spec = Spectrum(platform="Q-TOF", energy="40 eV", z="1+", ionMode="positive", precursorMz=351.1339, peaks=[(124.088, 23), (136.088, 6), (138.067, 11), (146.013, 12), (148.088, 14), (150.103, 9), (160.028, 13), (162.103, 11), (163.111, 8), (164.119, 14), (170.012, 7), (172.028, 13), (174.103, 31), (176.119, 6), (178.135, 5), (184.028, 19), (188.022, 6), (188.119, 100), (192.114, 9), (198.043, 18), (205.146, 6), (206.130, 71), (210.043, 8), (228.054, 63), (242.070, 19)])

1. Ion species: [M+H]+
2. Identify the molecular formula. C15H19ClN6O2
3. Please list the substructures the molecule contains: methoxy, pyrimidine, aryl chloride
4. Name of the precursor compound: 5-chloro-N-{[(2R,5S)-5-(3-cyclopropyl-1H-1,2,4-triazol-5-yl)oxolan-2-yl]methyl}-2-methoxypyrimidin-4-amine
5. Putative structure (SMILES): C(Nc1nc(OC)ncc1Cl)C1CCC(c2nc(C3CC3)n[nH]2)O1
